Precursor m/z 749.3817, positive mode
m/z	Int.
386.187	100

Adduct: [2M+Na]+
Formula: C19H26FN3O3
Precursor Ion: C38H52F2N6NaO6+
Rdbe: 8
Instrument: Bruker timsTOF Pro 2
Collision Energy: 20 eV
Ccs: 277.3
